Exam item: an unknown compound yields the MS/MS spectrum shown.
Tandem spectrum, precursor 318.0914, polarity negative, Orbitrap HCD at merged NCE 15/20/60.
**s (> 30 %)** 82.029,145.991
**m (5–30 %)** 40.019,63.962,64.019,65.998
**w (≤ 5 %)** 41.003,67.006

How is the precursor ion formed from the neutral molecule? [M-H]-. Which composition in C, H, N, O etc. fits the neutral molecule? C15H17N3O3S. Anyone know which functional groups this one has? nitrile; sulfonamide; benzene ring. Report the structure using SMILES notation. CCCN(Cc1ccc(C#N)cc1)S(=O)(=O)Cc1ccno1.
